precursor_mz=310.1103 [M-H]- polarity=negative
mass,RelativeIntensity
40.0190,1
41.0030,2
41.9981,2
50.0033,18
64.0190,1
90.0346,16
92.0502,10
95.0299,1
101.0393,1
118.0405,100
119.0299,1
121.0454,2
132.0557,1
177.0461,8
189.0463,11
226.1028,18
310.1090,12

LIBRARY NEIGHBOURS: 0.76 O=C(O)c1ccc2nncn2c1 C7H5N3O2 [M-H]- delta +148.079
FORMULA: C16H14FN5O
FRAGMENTS: 118.0405 C6H4N3-
GROUPS: amide, benzene ring, aryl fluoride
SMILES: c1cccc2nn(CC(=O)NN=C(C)c3ccc(F)cc3)nc12
INSTRUMENT: Orbitrap ID-X, MSn scans merged into one pseudo-MS2
COLLISION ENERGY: NCE 20/30/40/60 merged
